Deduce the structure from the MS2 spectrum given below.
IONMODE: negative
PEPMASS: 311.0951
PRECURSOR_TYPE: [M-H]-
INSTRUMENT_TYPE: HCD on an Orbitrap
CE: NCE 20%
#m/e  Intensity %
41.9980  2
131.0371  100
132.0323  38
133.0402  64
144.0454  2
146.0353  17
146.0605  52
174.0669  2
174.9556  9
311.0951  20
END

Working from [M-H]-: M = 311.0951 + 1.0073 = 312.1024 Da.
Formula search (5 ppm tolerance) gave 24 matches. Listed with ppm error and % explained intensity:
C16H13FN4O2 +0.4 ppm, 96%
C17H17N2O2P -1.2 ppm, 90%
C18H17ClN2O -1.8 ppm, 90%
C13H14F2N4O3 -3.3 ppm, 96%
C19H12N4O +4.1 ppm, 96%
Although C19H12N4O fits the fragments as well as C16H13FN4O2 does, the formula is C16H13FN4O2 (+0.4 ppm, RDBE 12).
With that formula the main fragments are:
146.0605 C9H8NO-, loss of C7H4FN3O
146.0353 C7H4N3O-, loss of C9H8FNO
Portions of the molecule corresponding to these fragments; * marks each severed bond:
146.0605 *c1ccc(NC(=O)C(*)C)cc1
146.0353 *n1nnc2ccccc2c1=O
With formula C16H13FN4O2, the structure that explains the spectrum is CC(C(=O)Nc1ccc(F)cc1)n1nnc2ccccc2c1=O.
